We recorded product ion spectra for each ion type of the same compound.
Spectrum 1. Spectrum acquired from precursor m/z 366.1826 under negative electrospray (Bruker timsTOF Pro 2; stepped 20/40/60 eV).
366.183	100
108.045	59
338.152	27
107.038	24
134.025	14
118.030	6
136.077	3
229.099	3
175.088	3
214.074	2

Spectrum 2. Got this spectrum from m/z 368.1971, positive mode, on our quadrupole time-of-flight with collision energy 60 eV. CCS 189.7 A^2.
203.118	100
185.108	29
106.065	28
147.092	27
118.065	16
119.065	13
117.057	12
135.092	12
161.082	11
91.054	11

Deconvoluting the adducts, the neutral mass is 367.1899 from 366.1826 as [M-H]-; 367.1898 from 368.1971 as [M+H]+.
What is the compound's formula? C21H25N3O3. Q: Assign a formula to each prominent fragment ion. from the [M+H]+ precursor, 203.118 C12H15N2O+, 185.108 C12H13N2+, 147.092 C9H11N2+, 118.065 C8H8N+, 106.065 C7H8N+. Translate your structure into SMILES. CCOc1ccccc1NC(=O)C(C)Nc1cccc(N2CCCC2=O)c1.
